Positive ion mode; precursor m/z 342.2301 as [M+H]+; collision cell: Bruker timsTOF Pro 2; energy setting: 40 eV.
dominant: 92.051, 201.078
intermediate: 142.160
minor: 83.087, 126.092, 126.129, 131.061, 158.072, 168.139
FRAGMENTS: 201.078 C10H9N4O+; 142.160 C9H20N+; 92.051 C6H6N+
FORMULA: C19H27N5O
RDBE: 9
SMILES: CC(C)C1CCCN(C(=O)Nc2ccnn2Cc2ccccn2)CC1
NAME: 4-(propan-2-yl)-N-{1-[(pyridin-2-yl)methyl]-1H-pyrazol-5-yl}azepane-1-carboxamide
